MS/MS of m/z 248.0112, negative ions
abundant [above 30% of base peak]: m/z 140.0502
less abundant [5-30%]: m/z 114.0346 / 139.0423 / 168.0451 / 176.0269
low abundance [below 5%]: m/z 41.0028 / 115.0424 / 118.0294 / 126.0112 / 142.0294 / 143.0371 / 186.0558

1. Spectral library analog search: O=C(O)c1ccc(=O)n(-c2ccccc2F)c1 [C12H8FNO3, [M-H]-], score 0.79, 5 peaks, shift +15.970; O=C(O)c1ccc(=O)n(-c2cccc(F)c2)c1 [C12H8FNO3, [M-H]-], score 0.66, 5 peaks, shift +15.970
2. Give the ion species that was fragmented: [M-H]-
3. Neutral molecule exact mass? 249.0193
4. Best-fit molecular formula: C12H8ClNO3
5. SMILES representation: O=C(O)c1ccc(=O)n(-c2cccc(Cl)c2)c1
6. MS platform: Orbitrap ID-X
7. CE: 60% (normalized)
